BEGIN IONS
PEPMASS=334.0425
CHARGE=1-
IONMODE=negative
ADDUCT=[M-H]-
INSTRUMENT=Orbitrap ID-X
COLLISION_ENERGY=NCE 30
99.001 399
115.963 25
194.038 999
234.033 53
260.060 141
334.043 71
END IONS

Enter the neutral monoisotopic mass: 335.0511. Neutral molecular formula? C13H13N5O2S2. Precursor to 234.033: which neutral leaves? C3H4N2S. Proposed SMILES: s1ccnc1NC(=O)CSc1nnc(-c2ccco2)n1CC.
